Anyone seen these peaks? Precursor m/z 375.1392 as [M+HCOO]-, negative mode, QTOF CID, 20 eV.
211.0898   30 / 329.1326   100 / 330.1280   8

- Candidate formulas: C14H25ClF2O4 (+0.2 ppm), C18H22N2O2S (+2.4 ppm), C15H20F6O (-2.5 ppm), C10H26N4O4S2 (+4.4 ppm), C19H23O3P (+7.6 ppm); 60 CHNOPSFCl formulas within 10 ppm
- What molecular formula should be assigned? C18H22N2O2S
- Candidate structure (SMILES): N(C(=O)Cc1ccccc1)C(CCC)C(=O)NCc1cccs1
